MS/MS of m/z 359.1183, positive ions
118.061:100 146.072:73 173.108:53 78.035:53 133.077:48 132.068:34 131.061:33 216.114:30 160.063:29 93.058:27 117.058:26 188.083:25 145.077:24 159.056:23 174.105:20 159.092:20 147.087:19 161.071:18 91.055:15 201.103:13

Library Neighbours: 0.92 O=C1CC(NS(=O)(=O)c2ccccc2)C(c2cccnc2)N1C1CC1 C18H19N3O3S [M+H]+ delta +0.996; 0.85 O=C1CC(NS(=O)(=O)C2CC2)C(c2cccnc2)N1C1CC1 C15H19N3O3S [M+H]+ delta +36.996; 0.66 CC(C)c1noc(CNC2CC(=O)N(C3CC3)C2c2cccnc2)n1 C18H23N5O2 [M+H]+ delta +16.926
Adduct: [M+H]+
Formula: C17H18N4O3S
Groups: lactam, sulfonamide, pyridine
Smiles: O=C1CC(NS(=O)(=O)c2cccnc2)C(c2cccnc2)N1C1CC1
Instrument: Bruker timsTOF Pro 2
Collision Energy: 40 eV
Ccs: 186.3
